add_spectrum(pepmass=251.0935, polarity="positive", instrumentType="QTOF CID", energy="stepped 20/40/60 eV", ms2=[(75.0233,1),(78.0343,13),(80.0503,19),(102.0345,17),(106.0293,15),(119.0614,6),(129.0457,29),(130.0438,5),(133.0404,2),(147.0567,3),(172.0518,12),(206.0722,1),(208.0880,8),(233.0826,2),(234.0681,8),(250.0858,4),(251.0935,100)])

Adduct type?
[M+H]+
How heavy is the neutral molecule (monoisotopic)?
250.0855
Q: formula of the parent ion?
C14H11N4O+
Fragment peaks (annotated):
250.0858 C14H10N4O+; 234.0681 C14H8N3O+; 172.0518 C9H6N3O+; 129.0457 C8H5N2+; 106.0293 C6H4NO+; 80.0503 C5H6N+; 78.0343 C5H4N+
Which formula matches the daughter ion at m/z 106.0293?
C6H4NO+
Which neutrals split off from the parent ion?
H3N (ammonia) to 234.0681
What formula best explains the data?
C14H10N4O
Count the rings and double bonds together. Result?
12
What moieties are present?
amide, benzene ring, pyridine
Structural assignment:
O=C(Nc1cnc2ccccc2n1)c1cccnc1
